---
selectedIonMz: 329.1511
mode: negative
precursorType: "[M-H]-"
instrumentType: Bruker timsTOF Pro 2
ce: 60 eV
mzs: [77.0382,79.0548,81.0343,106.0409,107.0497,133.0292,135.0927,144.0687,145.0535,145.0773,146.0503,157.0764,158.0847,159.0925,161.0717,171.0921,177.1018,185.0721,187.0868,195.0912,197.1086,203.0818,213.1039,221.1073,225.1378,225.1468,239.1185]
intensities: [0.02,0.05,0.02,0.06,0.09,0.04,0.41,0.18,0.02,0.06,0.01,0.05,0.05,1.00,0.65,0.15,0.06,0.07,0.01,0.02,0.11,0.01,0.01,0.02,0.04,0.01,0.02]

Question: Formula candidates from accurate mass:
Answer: C18H22N2O4 (+1.3 ppm), C17H27ClO4 (-4.3 ppm), C10H23FN4O7 (+10.0 ppm); 48 CHNOPSFCl formulas within 10 ppm
Question: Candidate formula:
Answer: C18H22N2O4
Question: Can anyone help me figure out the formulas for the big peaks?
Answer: 197.1086 C13H13N2-, 185.0721 C11H9N2O-, 171.0921 C11H11N2-, 161.0717 C9H9N2O-, 159.0925 C10H11N2-, 135.0927 C8H11N2-, 107.0497 C7H7O-, 106.0409 C7H6O-
Question: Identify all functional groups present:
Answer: carboxylic acid, amide, benzene ring
Question: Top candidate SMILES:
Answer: C1=CCC(C(=O)Nc2ccc(C)c(NC(C)=O)c2C)C(C(=O)O)C1
